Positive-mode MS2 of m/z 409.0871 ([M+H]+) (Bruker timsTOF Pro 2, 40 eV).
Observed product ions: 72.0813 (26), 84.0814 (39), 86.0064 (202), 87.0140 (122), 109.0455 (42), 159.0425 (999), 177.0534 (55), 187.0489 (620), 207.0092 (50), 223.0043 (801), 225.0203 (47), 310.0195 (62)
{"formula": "C16H19F3N2O3S2", "groups": "amide, sulfonamide, thioether, benzene ring, trifluoromethyl", "smiles": "c1cc(C)c(C(F)(F)F)cc1S(=O)(=O)N1CSCC1C(=O)N(C)C1CC1"}
